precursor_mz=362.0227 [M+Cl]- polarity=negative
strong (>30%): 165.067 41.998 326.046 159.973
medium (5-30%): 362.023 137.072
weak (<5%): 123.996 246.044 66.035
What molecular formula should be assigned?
C14H15Cl2N3O2
Observed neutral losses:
ClH (hydrogen chloride) to 326.046
Substructures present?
alcohol, urea, benzene ring, aryl chloride
Structure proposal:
N(CC(O)c1cccn1C)C(=O)Nc1ccc(Cl)c(Cl)c1
Which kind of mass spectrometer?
Orbitrap ID-X, MSn scans merged into one pseudo-MS2
CE:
merged NCE 15/20/40/60
